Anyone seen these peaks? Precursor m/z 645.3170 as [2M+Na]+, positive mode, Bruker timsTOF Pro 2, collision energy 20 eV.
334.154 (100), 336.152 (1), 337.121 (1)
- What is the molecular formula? C18H21N3O2
